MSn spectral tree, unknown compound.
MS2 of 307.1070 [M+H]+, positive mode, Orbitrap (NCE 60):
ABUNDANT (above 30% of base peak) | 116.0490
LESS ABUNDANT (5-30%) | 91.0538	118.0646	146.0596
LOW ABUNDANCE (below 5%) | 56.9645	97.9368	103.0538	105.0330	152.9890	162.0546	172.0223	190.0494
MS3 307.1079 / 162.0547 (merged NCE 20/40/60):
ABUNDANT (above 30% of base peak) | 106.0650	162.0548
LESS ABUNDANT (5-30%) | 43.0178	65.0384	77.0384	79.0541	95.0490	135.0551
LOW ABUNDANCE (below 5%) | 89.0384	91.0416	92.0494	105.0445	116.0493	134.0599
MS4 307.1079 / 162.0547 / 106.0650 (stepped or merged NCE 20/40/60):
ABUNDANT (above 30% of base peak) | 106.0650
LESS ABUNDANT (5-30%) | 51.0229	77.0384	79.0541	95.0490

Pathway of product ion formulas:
C18H15N2O3+, minus C9H7NO gives C9H8NO2+, minus C2O2 gives C7H8N+
- Give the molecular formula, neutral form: C18H14N2O3
- Connectivity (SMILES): CC(=O)c1cccc(NC(=O)c2ncc(-c3ccccc3)o2)c1
